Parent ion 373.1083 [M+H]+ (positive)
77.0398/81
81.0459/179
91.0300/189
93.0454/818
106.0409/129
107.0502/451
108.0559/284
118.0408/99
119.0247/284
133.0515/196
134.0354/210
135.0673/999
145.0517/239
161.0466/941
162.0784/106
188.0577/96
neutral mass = 372.1005
candidate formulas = C16H16N6O3S (+1.5 ppm), C15H18ClFN4O4 (+2.6 ppm), C12H20F3N4O2PS (+3.6 ppm), C10H18ClF5N4O3 (+6.1 ppm); 141 CHNOPSFCl formulas within 10 ppm
formula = C16H16N6O3S
precursor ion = C16H17N6O3S+
fragments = 162.0784 C7H8N5+; 145.0517 C7H5N4+; 134.0354 C6H4N3O+; 119.0247 C6H3N2O+; 108.0559 C5H6N3+; 106.0409 C5H4N3+; 93.0454 C5H5N2+; 91.0300 C5H3N2+
rdbe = 12
groups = sulfone, urea, benzene ring, pyridine
name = 3-[(4-methanesulfonylphenyl)methyl]-1-[2-(1H-1,2,4-triazol-1-yl)pyridin-3-yl]urea
smiles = CS(=O)(=O)c1ccc(CNC(=O)Nc2cccnc2-n2cncn2)cc1
instrument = Bruker timsTOF Pro 2
collision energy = 60 eV
ccs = 174.0
